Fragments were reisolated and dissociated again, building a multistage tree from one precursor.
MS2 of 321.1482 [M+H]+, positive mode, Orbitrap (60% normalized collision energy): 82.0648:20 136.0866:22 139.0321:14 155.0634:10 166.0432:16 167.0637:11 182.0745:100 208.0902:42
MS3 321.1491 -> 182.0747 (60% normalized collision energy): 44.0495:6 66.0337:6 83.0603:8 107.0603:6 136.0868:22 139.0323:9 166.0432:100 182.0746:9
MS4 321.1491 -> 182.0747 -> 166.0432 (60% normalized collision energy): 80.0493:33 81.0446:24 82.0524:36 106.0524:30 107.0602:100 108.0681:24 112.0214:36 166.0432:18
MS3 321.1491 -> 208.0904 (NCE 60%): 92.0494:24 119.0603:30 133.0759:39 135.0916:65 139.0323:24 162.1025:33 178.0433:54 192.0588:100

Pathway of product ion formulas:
C14H21N6OS+ -(C6H9N3O)-> C8H12N3S+ -(CH4)-> C7H8N3S+
C14H21N6OS+ -(C4H7N3O)-> C10H14N3S+
Proposed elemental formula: C14H20N6OS. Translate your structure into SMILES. CSc1ncc(C)c(N2CCN(Cc3noc(C)n3)CC2)n1.
